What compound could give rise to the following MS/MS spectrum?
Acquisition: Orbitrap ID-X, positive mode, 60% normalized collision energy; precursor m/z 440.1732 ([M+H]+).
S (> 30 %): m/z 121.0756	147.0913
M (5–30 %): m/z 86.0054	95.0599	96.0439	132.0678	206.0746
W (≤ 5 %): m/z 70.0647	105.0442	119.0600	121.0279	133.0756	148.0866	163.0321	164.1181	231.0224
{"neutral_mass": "439.1678", "precursor_ion": "C22H26N5O3S+", "fragments": "206.0746 C10H12N3S+; 147.0913 C9H11N2+; 132.0678 C8H8N2+; 121.0756 C7H9N2+; 86.0054 C3H4NS+", "formula": "C22H25N5O3S", "rdbe": "13", "groups": "ester, methoxy, aniline nitrogen, benzene ring, pyridine, indole, piperazine", "smiles": "CCOC(=O)c1[nH]c2ccc(OC)cc2c1NC(=S)N1CCN(c2ccccn2)CC1", "name": "ETHYL 5-METHOXY-3-{[4-(PYRIDIN-2-YL)PIPERAZINE-1-CARBOTHIOYL]AMINO}-1H-INDOLE-2-CARBOXYLATE"}
